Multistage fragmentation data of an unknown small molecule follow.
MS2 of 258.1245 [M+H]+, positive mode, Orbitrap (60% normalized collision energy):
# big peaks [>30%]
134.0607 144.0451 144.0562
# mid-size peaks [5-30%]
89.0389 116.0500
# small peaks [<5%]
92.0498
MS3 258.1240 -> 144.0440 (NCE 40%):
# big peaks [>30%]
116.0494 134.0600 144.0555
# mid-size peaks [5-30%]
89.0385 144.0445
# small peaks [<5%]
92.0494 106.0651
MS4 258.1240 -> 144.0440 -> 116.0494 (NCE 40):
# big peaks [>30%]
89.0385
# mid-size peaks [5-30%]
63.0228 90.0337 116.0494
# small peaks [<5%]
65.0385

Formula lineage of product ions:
C14H16N3O2+ -(C5H10N2O)-> C9H6NO+ -(CO)-> C8H6N+
{"formula": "C14H15N3O2", "smiles": "O=C1CN(C(=O)c2ccc3cc[nH]c3c2)CCCN1"}
